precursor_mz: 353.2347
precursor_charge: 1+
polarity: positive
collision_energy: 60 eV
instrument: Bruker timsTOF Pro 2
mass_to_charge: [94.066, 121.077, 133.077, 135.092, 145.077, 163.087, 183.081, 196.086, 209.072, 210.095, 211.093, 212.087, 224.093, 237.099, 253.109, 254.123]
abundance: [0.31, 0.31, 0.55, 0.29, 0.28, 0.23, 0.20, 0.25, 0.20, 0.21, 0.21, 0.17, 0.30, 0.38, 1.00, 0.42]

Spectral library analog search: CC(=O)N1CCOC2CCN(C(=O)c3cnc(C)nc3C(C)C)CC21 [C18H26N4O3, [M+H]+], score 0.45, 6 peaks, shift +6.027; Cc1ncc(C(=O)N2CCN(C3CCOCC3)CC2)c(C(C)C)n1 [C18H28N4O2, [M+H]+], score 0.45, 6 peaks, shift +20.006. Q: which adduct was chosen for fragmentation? [M+H]+. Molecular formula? C21H28N4O. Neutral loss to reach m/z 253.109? C7H16. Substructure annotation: amide; aniline nitrogen; benzene ring; pyrimidine. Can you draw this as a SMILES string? Cc1ncc(C(=O)N2CCN(C(C)(C)C)c3ccccc32)c(C(C)C)n1.
